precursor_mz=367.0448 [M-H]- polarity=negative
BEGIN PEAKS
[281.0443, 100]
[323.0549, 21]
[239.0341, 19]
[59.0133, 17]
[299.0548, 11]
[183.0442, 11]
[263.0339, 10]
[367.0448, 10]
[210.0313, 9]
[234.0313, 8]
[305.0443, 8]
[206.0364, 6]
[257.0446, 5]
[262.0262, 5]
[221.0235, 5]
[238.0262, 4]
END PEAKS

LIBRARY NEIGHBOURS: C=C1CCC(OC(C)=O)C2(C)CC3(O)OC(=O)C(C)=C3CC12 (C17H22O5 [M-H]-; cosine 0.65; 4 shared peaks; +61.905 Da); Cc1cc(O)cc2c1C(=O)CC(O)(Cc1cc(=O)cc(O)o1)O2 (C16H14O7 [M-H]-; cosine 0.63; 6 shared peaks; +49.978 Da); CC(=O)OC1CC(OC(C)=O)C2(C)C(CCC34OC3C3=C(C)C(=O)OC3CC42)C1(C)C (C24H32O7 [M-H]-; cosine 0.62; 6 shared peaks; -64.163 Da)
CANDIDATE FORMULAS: C10H9ClF4N8O (-0.9 ppm), C11H17Cl2F3N2O4 (+0.9 ppm), C12H17FN2O6S2 (+2.4 ppm), C19H12O8 (-3.1 ppm); 88 CHNOPSFCl formulas within 5 ppm
FORMULA: C19H12O8
FRAGMENTS: 323.0549 C18H11O6-; 305.0443 C18H9O5-; 299.0548 C16H11O6-; 281.0443 C16H9O5-; 263.0339 C16H7O4-; 239.0341 C14H7O4-; 234.0313 C15H6O3-; 59.0133 C2H3O2-
NAME: Diacerein
SMILES: CC(=O)Oc1cccc2c1C(=O)c1c(OC(C)=O)cc(C(=O)O)cc1C2=O
INSTRUMENT: Orbitrap ID-X
COLLISION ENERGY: stepped or merged NCE 15/20/60
